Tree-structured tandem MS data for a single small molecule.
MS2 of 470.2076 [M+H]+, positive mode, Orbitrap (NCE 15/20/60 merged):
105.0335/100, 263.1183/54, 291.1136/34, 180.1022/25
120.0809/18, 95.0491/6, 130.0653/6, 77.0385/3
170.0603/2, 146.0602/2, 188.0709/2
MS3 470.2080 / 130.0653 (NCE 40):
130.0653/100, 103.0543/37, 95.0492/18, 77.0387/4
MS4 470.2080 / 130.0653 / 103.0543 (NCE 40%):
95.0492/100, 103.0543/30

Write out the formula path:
C28H28N3O4+, minus C19H20N2O4 gives C9H8N+, minus CHN gives C8H7+
Neutral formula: C28H27N3O4
Elucidated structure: COC(=O)C(Cc1ccccc1)NC(=O)C(Cc1c[nH]c2ccccc12)NC(=O)c1ccccc1
